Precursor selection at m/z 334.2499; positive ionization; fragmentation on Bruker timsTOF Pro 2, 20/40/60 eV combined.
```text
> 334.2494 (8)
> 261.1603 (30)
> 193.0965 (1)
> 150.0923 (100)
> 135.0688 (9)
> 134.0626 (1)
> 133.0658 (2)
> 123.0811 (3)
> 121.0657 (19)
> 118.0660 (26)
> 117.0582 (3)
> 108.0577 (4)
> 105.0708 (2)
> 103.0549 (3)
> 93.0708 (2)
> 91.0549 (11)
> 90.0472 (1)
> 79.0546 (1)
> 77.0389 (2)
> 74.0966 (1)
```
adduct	[M+H]+
formula	C19H31N3O2
fragments	261.1603 C15H21N2O2+, 150.0923 C9H12NO+, 118.0660 C8H8N+
neutral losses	C4H11N (diethylamine) to 261.1603
groups	methoxy, tertiary amine, urea, benzene ring
smiles	CCN(CC)C(CNC(=O)NC1CCCC1)c1cccc(OC)c1
